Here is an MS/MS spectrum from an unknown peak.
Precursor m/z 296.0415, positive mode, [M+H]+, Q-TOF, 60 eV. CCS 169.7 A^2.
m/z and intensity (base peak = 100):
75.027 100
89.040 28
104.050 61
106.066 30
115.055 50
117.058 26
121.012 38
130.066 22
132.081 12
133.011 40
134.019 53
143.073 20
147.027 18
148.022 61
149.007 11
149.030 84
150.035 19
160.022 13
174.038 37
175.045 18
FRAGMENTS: 175.045 C10H9NS+, 174.038 C10H8NS+, 160.022 C9H6NS+, 149.030 C8H7NS+, 148.022 C8H6NS+, 134.019 C8H6S+, 133.011 C8H5S+, 75.027 C3H7S+
FORMULA: C13H13NO3S2
GROUPS: carboxylic acid; amide; thioether; benzene ring; thiophene
SMILES: CSC(C)C(=O)Nc1ccc2sc(C(=O)O)cc2c1
